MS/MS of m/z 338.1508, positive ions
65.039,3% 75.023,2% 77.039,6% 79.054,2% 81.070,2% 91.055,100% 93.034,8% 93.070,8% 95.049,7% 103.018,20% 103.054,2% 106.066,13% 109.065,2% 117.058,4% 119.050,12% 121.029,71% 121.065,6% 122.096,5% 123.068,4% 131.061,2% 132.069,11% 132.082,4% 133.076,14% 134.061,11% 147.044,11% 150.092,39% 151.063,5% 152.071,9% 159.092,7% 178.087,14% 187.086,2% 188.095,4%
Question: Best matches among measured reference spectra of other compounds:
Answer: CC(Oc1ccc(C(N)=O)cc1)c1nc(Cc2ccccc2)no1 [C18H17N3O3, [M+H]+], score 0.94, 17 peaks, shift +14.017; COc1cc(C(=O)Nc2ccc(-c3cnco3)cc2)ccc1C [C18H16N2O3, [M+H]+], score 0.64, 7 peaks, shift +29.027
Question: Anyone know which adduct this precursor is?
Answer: [M+H]+
Question: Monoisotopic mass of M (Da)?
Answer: 337.1426
Question: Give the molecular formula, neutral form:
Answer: C19H19N3O3
Question: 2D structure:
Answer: CNC(=O)c1ccc(OC(C)c2nc(Cc3ccccc3)no2)cc1
Question: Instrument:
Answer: Bruker timsTOF Pro 2
Question: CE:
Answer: 40 eV
Question: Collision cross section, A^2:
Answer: 175.1
